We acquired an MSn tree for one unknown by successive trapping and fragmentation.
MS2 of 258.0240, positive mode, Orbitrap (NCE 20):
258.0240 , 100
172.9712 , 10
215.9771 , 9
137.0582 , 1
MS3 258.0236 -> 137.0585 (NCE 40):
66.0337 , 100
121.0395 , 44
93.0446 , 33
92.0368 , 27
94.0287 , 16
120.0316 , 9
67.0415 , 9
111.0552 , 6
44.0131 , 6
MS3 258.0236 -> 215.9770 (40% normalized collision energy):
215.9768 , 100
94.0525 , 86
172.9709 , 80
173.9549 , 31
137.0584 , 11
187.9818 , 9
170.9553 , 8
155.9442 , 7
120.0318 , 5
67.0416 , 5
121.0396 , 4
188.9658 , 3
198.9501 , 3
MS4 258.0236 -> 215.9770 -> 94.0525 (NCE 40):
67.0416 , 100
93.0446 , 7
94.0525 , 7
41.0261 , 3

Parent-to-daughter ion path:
C9H13BrN3O+ -(C3H6Br)-> C6H7N3O+
C9H13BrN3O+ -(C3H6)-> C6H7BrN3O+ -(CHBrNO)-> C5H6N2+
Q: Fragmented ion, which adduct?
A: [M+H]+
Q: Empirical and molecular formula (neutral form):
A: C9H12BrN3O
Q: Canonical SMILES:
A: CC(C)NC(=O)c1cc(N)ncc1Br
